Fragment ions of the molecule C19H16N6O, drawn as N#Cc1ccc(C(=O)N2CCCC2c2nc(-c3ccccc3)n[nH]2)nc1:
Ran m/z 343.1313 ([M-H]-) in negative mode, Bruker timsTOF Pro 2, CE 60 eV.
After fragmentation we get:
102.0341(5%)  115.0433(5%)  116.0508(4%)  183.0803(7%)  184.0878(100%)  194.0730(3%)  196.0875(13%)
CCS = 180.8
